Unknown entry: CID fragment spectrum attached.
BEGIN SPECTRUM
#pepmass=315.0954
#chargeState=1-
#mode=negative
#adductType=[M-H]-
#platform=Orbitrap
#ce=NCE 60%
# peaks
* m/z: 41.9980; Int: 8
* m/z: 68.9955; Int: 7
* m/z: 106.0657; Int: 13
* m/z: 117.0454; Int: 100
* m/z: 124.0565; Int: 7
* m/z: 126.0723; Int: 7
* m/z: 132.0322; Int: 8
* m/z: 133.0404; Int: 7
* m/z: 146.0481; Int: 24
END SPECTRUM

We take [M-H]-, so the intact neutral weighs 315.0954 + 1.0073 = 316.1027 Da.
For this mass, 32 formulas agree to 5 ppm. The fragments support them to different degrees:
C12H20N4O2S2 -0.3 ppm, 92%
C17H14F2N2O2 +1.1 ppm, 96%
C14H15F3N2O3 -2.5 ppm, 100%
C20H13FN2O +4.7 ppm, 96%
Alternative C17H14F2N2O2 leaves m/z 68.9955 unexplained; C14H15F3N2O3 annotates it as CF3-.
Since C14H15F3N2O3 explains more fragment intensity than any rival, it was chosen (-2.5 ppm, RDBE 7).
Candidate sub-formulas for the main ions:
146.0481 C8H6N2O-, loss of C6H8F3O2
132.0322 C7H4N2O-, loss of C7H10F3O2
117.0454 C7H5N2-, loss of C7H9F3O3
106.0657 C7H8N-, loss of C7H6F3NO3
41.9980 CNO-, loss of C13H14F3NO2; cyanate
Formula C14H15F3N2O3 - structure CC1(C)C(C(F)(F)F)CCN1C(=O)c1ccnc(C(=O)O)c1.
